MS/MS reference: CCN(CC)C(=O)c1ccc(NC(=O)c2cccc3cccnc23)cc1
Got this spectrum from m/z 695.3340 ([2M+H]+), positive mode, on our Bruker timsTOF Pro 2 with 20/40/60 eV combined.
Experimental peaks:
<pre>
• 156.045 → 45 <C10H6NO+>
• 275.082 → 11 <C17H11N2O2+>
• 330.161 → 3 <C21H20N3O+>
• 348.172 → 100 <C21H22N3O2+>
</pre>
Ion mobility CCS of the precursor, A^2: 263.3
